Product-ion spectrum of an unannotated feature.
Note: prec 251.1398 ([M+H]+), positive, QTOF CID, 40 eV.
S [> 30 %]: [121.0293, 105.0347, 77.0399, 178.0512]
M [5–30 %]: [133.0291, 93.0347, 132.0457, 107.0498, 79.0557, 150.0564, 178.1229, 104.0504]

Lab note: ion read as [M+H]+, so M = 251.1398 - 1.0073 = 250.1325 Da.
How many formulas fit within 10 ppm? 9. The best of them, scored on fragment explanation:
C13H18N2O3 +3.1 ppm, 100%
C8H19ClN6O +6.5 ppm, 53%
C7H19N6O2P +7.2 ppm, 35%
Chosen: C13H18N2O3. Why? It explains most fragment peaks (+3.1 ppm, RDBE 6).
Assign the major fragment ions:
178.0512 C9H8NO3+, loss of diethylamine (C4H11N)
133.0291 C8H5O2+, loss of C5H14N2O
121.0293 C7H5O2+, loss of C6H14N2O
105.0347 C7H5O+, loss of C6H14N2O2; benzoyl
77.0399 C6H5+, loss of C7H14N2O3; phenyl
Observed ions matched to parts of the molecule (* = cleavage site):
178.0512 *C(=O)c1cccc(OCC(N)=O)c1
121.0293 *Oc1cccc(C(*)=O)c1
77.0399 *c1cccc(*)c1
The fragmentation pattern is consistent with CCN(CC)C(=O)c1cccc(OCC(N)=O)c1, formula C13H18N2O3.
